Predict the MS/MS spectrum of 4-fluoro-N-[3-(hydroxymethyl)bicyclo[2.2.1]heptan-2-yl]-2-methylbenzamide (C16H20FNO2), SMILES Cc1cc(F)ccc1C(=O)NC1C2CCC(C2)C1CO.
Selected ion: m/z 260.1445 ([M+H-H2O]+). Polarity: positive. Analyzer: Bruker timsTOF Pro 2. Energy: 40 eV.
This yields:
{"msms": [
  {"mz": 77.037, "rel_int": 4, "label": "C6H5+"},
  {"mz": 79.053, "rel_int": 5, "label": "C6H7+"},
  {"mz": 79.056, "rel_int": 11},
  {"mz": 107.086, "rel_int": 7, "label": "C8H11+"},
  {"mz": 107.088, "rel_int": 4},
  {"mz": 109.046, "rel_int": 53, "label": "C7H6F+"},
  {"mz": 137.040, "rel_int": 100, "label": "C8H6FO+"},
  {"mz": 138.049, "rel_int": 4, "label": "C8H7FO+"}
]}
